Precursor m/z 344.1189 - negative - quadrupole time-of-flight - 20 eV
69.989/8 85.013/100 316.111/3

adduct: [M-H]-
neutral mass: 345.1259
formula: C16H19N5O2S
groups: amide, pyridine, piperidine
smiles: CCc1nnsc1C(=O)NC1CCN(C(=O)c2ccncc2)CC1
